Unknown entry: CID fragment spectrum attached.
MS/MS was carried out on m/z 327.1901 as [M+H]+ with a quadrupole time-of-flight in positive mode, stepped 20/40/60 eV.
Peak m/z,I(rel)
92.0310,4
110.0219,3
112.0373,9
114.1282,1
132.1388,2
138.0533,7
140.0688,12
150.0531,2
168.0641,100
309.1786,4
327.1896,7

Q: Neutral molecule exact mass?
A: 326.1817
Q: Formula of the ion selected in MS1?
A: C14H26F3N2O3+
Q: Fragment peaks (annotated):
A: 168.0641 C6H9F3NO+; 140.0688 C5H9F3N+; 138.0533 C5H7F3N+; 112.0373 C3H5F3N+; 92.0310 C3H4F2N+
Q: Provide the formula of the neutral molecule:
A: C14H25F3N2O3
Q: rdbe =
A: 2
Q: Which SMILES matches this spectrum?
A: CC(C)(C)CC(CO)NC(=O)C1COCCN1CC(F)(F)F
